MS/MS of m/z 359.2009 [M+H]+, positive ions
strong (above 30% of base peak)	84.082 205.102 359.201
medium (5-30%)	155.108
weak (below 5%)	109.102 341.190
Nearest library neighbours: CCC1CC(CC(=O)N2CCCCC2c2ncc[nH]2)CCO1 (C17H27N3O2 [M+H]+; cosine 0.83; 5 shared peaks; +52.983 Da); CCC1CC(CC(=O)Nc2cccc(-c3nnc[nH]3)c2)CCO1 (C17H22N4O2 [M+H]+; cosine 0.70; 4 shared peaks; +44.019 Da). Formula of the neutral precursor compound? C17H30N2O4S. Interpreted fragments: 155.108 C9H15O2+; 109.102 C8H13+; 84.082 C5H10N+. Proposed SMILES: CCCC1CC(C(=O)N2CCCC(N3CCCS3(=O)=O)C2)CCO1. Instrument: Bruker timsTOF Pro 2. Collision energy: 20/40/60 eV combined. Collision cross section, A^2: 181.7.
